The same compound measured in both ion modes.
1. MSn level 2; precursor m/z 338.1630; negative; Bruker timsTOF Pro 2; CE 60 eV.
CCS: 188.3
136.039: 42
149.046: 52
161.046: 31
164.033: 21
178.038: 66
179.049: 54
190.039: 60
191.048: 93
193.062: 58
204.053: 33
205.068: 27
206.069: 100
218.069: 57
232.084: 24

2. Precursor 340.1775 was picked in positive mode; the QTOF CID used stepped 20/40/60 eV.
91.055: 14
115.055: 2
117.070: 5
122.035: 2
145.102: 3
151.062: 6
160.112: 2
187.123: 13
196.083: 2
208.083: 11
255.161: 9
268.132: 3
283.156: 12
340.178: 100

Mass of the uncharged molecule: 339.1703 from 338.1630 as [M-H]-, 339.1702 from 340.1775 as [M+H]+.
Q: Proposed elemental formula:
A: C18H21N5O2
Q: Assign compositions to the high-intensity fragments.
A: from the [M-H]- precursor, 218.069 C9H8N5O2-, 206.069 C8H8N5O2-, 193.062 C7H7N5O2-, 178.038 C6H4N5O2-, 149.046 C6H5N4O-
Q: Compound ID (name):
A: 1,3-dimethyl-8-(3-phenylpiperidin-1-yl)-2,3,6,7-tetrahydro-1H-purine-2,6-dione
Q: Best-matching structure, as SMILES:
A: Cn1c(=O)c2[nH]c(N3CCCC(c4ccccc4)C3)nc2n(C)c1=O
